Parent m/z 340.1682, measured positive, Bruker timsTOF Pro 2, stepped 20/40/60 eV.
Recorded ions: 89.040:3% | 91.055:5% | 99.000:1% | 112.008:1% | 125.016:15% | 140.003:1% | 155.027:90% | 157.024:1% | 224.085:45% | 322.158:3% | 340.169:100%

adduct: [M+H]+
formula: C18H26ClNO3
smiles: COc1ccc(Cl)c(CN2CCCC2C2COCCC2(C)O)c1
